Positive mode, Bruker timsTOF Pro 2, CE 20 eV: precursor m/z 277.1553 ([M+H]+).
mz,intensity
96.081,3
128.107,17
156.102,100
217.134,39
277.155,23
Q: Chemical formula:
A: C15H20N2O3
Q: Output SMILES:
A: COC(=O)C1CCCCN1CC(=O)Nc1ccccc1
Q: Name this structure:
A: methyl (2R)-1-[(phenylcarbamoyl)methyl]piperidine-2-carboxylate
